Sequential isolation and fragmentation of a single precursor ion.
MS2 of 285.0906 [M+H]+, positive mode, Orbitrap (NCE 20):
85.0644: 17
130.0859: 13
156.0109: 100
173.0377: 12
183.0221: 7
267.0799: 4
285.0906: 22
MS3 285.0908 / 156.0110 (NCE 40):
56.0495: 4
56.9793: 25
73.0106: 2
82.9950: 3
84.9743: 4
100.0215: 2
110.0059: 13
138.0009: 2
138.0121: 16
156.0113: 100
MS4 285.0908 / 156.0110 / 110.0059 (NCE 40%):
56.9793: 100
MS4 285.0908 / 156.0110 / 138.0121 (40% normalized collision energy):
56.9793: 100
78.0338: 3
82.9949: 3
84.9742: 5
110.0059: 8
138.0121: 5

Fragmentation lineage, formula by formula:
C12H17N2O4S+, minus C6H11NO2 gives C6H6NO2S+, minus CH2O2 gives C5H4NS+
FORMULA	C12H16N2O4S
SMILES	O=C(O)c1csc(CCNC(=O)C2CCCCO2)n1
